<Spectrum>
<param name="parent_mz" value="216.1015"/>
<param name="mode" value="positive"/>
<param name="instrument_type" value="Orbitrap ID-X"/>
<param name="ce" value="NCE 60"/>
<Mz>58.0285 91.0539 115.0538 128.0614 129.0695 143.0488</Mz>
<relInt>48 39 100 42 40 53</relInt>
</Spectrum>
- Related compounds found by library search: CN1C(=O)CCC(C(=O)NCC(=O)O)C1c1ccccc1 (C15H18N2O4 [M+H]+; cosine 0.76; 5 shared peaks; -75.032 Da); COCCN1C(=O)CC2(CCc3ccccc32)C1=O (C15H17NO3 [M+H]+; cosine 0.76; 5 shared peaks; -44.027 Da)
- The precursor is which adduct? [M+H-H2O]+
- Mass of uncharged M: 233.1052
- Possible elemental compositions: C13H15NO3 (-1.7 ppm), C8H16ClN5O (+1.9 ppm), C6H12FN7O2 (+4.9 ppm); 7 CHNOPSFCl formulas within 5 ppm
- Provide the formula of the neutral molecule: C13H15NO3
- Identify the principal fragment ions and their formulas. 143.0488 C10H7O+; 115.0538 C9H7+; 58.0285 C2H4NO+
- Any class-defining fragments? 91.0539 = benzyl/tropylium
- Assigned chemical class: Organoheterocyclic compounds > Piperidines
- Suggested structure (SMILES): CN1C(=O)CCC(C(=O)O)C1c1ccccc1
